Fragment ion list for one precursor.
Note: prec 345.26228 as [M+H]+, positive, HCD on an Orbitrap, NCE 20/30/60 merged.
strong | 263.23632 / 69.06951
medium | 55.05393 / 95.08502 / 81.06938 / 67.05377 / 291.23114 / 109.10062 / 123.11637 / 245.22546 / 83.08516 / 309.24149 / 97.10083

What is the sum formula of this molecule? C19H36O5. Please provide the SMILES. CC(C)(CCCCCC(O)CCCCCC(C)(C)C(=O)O)C(=O)O. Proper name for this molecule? bempedoic acid.
